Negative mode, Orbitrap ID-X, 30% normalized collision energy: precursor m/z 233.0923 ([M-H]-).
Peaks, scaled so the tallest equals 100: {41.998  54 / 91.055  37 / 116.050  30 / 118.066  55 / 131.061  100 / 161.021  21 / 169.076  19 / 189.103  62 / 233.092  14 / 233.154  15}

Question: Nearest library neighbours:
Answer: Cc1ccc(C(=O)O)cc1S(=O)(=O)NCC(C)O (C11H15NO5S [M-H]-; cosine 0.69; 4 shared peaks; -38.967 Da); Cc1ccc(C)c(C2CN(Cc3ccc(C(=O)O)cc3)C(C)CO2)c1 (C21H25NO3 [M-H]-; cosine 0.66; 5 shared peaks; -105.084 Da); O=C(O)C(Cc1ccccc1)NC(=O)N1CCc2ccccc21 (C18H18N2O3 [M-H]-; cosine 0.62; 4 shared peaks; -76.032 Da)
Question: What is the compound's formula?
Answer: C12H14N2O3
Question: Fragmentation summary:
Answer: 189.103 C11H13N2O-; 169.076 C11H9N2-; 131.061 C8H7N2-; 118.066 C8H8N-; 116.050 C8H6N-; 91.055 C7H7-; 41.998 CNO-
Question: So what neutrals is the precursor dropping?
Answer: CO2 (carbon dioxide) to 189.103
Question: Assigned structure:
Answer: c1cccc(C2CCN(CC(=O)O)C(=O)N2)c1
